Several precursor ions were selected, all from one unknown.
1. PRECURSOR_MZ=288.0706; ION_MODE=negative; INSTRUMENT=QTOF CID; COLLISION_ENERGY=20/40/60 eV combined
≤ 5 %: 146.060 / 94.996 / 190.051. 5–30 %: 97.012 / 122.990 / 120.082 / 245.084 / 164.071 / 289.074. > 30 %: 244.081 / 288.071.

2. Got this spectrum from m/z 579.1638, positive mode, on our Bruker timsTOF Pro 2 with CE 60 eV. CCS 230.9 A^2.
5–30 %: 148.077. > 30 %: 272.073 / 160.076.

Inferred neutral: 289.0779 from 288.0706 as [M-H]-, 289.0783 from 579.1638 as [2M+H]+
Q: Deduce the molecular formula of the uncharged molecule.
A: C15H15NO3S
Q: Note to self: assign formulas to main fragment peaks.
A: from the [2M+H]+ precursor, 272.073 C15H14NO2S+; 160.076 C10H10NO+; 148.077 C9H10NO+
Q: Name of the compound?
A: 2,4-dimethyl-5-[2-(thiophen-3-yl)acetamido]benzoic acid
Q: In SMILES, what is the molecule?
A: Cc1cc(C)c(C(=O)O)cc1NC(=O)Cc1ccsc1
